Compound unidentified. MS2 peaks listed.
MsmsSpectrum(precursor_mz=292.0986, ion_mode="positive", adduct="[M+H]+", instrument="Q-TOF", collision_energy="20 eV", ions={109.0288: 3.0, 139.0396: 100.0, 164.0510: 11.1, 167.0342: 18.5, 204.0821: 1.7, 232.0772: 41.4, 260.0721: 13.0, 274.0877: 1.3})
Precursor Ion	C15H15FNO4+
Fragments	260.0721 C14H11FNO3+, 232.0772 C13H11FNO2+, 167.0342 C8H7O4+, 109.0288 C6H5O2+
Formula	C15H14FNO4
Rdbe	9
Smiles	COC(=O)Cc1occc1C(=O)Nc1ccc(C)c(F)c1
